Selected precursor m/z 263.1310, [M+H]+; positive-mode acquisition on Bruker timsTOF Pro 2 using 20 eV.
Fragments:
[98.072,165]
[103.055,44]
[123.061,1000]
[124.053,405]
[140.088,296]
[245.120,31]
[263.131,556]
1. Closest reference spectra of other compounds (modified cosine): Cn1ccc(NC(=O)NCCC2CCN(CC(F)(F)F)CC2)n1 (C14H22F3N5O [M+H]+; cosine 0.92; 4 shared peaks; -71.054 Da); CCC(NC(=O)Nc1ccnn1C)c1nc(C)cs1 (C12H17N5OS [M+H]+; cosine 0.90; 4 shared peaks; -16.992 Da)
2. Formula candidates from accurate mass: C15H19ClN2 (+0.2 ppm), C13H15FN4O (+2.8 ppm), C8H15F5N4 (+7.8 ppm), C12H19FO5 (+7.9 ppm); 15 CHNOPSFCl formulas within 10 ppm
3. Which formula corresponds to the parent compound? C13H15FN4O
4. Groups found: urea, benzene ring, pyrazole, aryl fluoride
5. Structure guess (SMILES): Cc1cc(NC(=O)NCCc2ccc(F)cc2)[nH]n1
